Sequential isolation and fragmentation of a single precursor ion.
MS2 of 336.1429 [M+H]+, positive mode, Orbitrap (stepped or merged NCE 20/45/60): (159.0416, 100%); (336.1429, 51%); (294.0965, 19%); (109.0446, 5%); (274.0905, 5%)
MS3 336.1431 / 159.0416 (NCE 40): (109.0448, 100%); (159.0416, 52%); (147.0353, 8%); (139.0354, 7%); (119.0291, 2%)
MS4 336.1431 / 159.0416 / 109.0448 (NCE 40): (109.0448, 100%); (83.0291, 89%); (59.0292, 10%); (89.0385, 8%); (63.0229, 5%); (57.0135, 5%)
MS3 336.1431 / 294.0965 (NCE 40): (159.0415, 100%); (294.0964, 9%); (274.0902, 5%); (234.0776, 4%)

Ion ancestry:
C16H17F3N5+, minus C8H11N5 gives C8H6F3+, minus CF2 gives C7H6F+
C16H17F3N5+, minus C3H6 gives C13H11F3N5+
1. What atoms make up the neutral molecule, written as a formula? C16H16F3N5
2. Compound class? Organoheterocyclic compounds > Imidazopyrimidines > Purines and purine derivatives
3. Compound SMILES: CC(C)n1cnc2c(NCc3cccc(C(F)(F)F)c3)ncnc21
4. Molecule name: Longdaysin
